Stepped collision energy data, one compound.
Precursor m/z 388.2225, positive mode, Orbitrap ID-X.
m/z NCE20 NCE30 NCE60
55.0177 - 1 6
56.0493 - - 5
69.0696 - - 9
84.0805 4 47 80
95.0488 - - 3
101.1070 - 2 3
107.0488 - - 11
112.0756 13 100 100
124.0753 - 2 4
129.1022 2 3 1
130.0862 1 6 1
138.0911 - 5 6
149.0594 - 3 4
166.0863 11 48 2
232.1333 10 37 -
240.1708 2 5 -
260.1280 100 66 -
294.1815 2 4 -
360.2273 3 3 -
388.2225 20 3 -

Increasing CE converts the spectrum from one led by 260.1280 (C15H18NO3+) to one led by 112.0756 (C6H10NO+).
adduct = [M+H]+
fragments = 260.1280 C15H18NO3+; 232.1333 C14H18NO2+; 166.0863 C9H12NO2+; 112.0756 C6H10NO+; 107.0488 C7H7O+; 84.0805 C5H10N+
formula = C21H29N3O4
smiles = CC1(C)C(=O)NCCN1C(=O)C1CCCN(C(=O)CCOc2ccccc2)C1
